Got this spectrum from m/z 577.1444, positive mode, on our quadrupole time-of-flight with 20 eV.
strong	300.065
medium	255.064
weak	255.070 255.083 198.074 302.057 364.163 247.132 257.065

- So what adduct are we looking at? [2M+Na]+
- what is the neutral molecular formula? C14H15NO3S
